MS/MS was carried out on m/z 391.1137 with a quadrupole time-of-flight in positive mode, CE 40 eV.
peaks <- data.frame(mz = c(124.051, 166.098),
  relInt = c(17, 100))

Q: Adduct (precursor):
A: [M+H]+
Q: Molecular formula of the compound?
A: C18H23BrN4O
Q: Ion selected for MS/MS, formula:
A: C18H24BrN4O+
Q: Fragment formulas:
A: 166.098 C8H12N3O+, 124.051 C5H6N3O+
Q: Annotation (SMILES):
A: CCCc1cc(NC(=O)N2CC(Cc3ccccc3Br)C2)n(C)n1
